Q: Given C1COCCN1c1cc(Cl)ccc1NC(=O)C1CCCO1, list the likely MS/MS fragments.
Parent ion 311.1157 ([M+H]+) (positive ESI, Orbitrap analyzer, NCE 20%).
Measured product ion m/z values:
large (>30%):
311.116 [C15H20ClN2O3+]
medium (5-30%):
71.049 [C4H7O+] 294.074
small (<5%):
223.063 [C11H12ClN2O+]
